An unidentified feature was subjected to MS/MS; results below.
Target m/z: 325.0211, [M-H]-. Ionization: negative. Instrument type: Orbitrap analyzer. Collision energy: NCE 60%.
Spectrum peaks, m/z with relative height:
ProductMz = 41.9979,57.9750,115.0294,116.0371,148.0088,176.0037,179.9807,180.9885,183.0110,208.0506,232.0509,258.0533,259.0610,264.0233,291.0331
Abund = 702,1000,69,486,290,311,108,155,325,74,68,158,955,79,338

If [M-H]- is correct, the neutral compound is 325.0211 + 1.0073 = 326.0284 Da.
5 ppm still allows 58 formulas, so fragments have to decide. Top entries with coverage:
C12H8F2N4O3S -0.4 ppm, 81%
C13H12FN2O3PS -2.0 ppm, 77%
C7H9ClF2N8OS +2.2 ppm, 75%
C15H10N4OS2 -3.8 ppm, 94%
Consensus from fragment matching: C15H10N4OS2 (-3.8 ppm error, RDBE 13).
Consistent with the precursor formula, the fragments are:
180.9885 C7H5N2S2-, loss of C8H4N2O
179.9807 C7H4N2S2-, loss of C8H5N2O
176.0037 C8H4N2OS-, loss of C7H5N2S
148.0088 C7H4N2S-, loss of C8H5N2OS
116.0371 C7H4N2-, loss of C8H5N2OS2
115.0294 C7H3N2-, loss of C8H6N2OS2
41.9979 CNO-, loss of C14H9N3S2; cyanate
What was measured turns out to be O=c1nc(SCc2cccc3nsnc23)[nH]c2ccccc12, i.e. C15H10N4OS2.
